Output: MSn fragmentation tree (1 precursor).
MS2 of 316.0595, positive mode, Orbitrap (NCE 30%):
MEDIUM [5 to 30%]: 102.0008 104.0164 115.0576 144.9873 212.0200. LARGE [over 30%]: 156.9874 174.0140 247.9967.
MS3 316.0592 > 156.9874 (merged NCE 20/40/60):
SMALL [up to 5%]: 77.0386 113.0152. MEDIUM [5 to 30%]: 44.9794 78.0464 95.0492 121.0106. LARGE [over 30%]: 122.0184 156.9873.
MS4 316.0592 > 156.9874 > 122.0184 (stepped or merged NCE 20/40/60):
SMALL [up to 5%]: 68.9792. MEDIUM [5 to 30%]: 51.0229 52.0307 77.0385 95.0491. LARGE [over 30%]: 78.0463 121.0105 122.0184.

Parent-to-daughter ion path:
C14H19ClNOS2+ -(C7H13NOS)-> C7H6ClS+ -(Cl)-> C7H6S+
Which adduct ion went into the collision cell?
[M+H]+
What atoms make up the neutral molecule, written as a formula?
C14H18ClNOS2
Elucidated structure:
O=C(CSC1CCCC1)N1CCc2sc(Cl)cc2C1
